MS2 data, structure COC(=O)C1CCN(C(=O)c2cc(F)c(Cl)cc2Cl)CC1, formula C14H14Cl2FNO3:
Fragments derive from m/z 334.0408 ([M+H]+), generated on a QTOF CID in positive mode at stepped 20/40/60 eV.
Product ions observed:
**Major, >30%** 190.9476	162.9520
**Moderate, 5-30%** 334.0414	274.0204	127.9828
**Minor, <5%** 302.0153	142.9455	135.0807	126.9755
CCS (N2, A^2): 169.8
